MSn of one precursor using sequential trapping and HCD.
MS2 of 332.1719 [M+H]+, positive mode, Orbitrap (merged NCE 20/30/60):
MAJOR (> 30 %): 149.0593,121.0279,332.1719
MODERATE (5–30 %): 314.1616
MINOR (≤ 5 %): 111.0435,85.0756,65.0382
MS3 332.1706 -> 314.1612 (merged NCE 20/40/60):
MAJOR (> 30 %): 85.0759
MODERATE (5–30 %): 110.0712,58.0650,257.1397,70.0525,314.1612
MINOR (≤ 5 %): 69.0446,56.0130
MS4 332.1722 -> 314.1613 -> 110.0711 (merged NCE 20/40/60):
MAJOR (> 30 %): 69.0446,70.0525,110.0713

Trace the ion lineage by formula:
C16H22N5O3+ -(H2O)-> C16H20N5O2+
Formula	C16H21N5O3
Smiles	CCOc1ccc(C(=O)NCc2nc(OC)nc(N(C)C)n2)cc1
